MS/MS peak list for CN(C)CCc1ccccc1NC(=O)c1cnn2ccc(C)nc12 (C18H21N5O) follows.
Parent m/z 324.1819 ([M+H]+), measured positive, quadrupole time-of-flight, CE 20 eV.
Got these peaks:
over 30%: [160.051 [C8H6N3O+], 279.125 [C16H15N4O+], 324.183 [C18H22N5O+]]
5 to 30%: [191.119 [C11H15N2O+]]
